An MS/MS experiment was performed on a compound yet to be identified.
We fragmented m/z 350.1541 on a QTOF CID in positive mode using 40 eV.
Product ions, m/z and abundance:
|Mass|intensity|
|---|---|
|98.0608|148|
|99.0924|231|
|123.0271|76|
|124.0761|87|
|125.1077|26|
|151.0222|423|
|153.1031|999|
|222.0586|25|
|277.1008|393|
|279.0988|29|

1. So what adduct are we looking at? [M+H]+
2. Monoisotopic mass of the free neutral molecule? 349.1460
3. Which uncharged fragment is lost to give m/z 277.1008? C3H7NO
4. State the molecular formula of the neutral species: C17H23N3O3S
5. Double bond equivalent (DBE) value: 8
6. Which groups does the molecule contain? amide; tertiary amine; thioether; benzene ring; piperazine
7. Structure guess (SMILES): CN(C)C(=O)CN1CCN(C(=O)C2CSc3ccccc3O2)CC1
8. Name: 2-[4-(2,3-dihydro-1,4-benzoxathiine-2-carbonyl)piperazin-1-yl]-N,N-dimethylacetamide
